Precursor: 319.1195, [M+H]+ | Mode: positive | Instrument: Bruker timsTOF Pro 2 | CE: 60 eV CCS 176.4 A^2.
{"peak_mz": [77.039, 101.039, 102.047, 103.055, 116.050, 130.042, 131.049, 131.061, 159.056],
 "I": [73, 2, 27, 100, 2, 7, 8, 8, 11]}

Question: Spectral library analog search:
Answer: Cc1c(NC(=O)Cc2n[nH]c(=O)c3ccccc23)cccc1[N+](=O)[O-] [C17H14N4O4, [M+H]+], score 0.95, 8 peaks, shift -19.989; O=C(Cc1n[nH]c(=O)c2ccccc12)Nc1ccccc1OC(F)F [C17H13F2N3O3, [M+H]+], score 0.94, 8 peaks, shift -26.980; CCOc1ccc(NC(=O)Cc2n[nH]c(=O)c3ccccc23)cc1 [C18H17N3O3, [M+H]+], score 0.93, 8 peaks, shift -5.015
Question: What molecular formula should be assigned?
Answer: C18H14N4O2
Question: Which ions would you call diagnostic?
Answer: 77.039 = phenyl
Question: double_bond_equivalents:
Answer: 14
Question: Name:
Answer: N-(5-cyano-2-methylphenyl)-2-(4-oxo-3,4-dihydrophthalazin-1-yl)acetamide
Question: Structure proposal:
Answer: Cc1ccc(C#N)cc1NC(=O)Cc1n[nH]c(=O)c2ccccc12
